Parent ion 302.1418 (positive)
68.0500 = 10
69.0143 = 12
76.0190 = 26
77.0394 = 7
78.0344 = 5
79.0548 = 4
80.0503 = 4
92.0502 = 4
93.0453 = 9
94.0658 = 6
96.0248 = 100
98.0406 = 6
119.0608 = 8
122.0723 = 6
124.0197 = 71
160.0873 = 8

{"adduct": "[M+H]+", "neutral_mass": "301.1339", "formula": "C15H16FN5O", "fragments": "160.0873 C9H10N3+, 124.0197 C6H3FNO+, 119.0608 C7H7N2+, 98.0406 C5H5FN+, 96.0248 C5H3FN+, 93.0453 C5H5N2+", "smiles": "O=C(NCc1nnc(C2CC2)n1C1CC1)c1ccncc1F", "instrument": "Bruker timsTOF Pro 2", "collision_energy": "60 eV", "ccs": "172.0"}
